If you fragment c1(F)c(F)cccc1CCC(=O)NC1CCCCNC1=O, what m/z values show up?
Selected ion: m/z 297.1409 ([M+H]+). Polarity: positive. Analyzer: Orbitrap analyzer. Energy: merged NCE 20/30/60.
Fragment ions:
56.049 4, 84.080 100, 112.075 5, 121.045 4, 129.102 99, 141.051 14, 279.131 7, 297.141 4
